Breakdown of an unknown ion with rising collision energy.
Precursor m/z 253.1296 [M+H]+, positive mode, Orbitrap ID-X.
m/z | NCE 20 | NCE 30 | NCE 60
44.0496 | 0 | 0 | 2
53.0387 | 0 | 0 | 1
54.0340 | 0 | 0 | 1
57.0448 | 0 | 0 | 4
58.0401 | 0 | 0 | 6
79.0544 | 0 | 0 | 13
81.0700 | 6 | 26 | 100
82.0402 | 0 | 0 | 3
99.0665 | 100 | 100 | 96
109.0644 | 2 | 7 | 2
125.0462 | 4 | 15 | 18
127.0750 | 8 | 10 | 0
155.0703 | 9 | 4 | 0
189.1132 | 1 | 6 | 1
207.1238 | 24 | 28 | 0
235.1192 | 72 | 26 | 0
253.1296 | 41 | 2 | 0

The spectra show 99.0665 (C3H7N4+) as the strongest signal at low energy, with 81.0700 (C6H9+) taking its place at high energy.
fragments	235.1192 C11H15N4O2+; 207.1238 C10H15N4O+; 125.0462 C4H5N4O+; 99.0665 C3H7N4+; 81.0700 C6H9+; 79.0544 C6H7+
formula	C11H16N4O3
smiles	Cc1nc(NC(=O)C2CCCC(C(=O)O)C2)n[nH]1
